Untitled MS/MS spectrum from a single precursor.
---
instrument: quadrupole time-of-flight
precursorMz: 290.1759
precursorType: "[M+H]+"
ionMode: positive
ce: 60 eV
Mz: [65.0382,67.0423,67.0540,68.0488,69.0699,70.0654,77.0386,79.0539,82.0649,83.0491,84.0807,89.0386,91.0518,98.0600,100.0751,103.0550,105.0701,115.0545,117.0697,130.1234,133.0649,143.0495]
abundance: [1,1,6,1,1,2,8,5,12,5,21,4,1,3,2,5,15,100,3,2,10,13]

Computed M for [M+H]+: 290.1759 - 1.0073 = 289.1686
12 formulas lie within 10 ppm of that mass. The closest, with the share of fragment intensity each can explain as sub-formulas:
C10H23N7OS +0.5 ppm, 37%
C17H23NO3 +2.9 ppm, 95%
C15H20FN5 -5.7 ppm, 81%
C11H24N5O2P +6.4 ppm, 39%
C10H20FN7O2 +8.2 ppm, 37%
The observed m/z 130.1234 matches C7H16NO+, which is contained in C17H23NO3 and absent from C15H20FN5.
We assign C17H23NO3, which fits the MS/MS peaks best (+2.9 ppm; RDBE = 7).
Consistent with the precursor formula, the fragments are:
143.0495 C10H7O+, loss of C7H17NO2
133.0649 C9H9O+, loss of C8H15NO2
115.0545 C9H7+, loss of C8H17NO3
105.0701 C8H9+, loss of C9H15NO3
84.0807 C5H10N+, loss of C12H14O3
83.0491 C5H7O+, loss of C12H17NO2
82.0649 C5H8N+, loss of C12H16O3
77.0386 C6H5+, loss of C11H19NO3; phenyl
67.0540 C5H7+, loss of C12H17NO3
Verdict: CCOCC1CCN(C(=O)C2(O)Cc3ccccc3C2)C1 (formula C17H23NO3).
